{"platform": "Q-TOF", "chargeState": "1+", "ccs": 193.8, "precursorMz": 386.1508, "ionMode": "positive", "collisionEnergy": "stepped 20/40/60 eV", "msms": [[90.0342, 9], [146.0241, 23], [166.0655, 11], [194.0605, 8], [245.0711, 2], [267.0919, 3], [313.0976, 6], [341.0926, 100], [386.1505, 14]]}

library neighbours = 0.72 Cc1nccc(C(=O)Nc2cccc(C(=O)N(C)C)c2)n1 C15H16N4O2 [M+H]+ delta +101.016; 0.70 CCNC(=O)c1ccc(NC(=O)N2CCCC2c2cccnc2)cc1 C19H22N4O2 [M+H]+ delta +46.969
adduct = [M+H]+
neutral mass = 385.1426
formula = C23H19N3O3
precursor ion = C23H20N3O3+
fragments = 341.0926 C21H13N2O3+; 313.0976 C20H13N2O2+; 194.0605 C13H8NO+; 166.0655 C12H8N+; 146.0241 C8H4NO2+; 90.0342 C6H4N+
neutral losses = C2H7N (dimethylamine or ethylamine) to 341.0926
smiles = CN(C)C(=O)c1ccccc1NC(=O)c1cc(-c2ccco2)nc2ccccc12
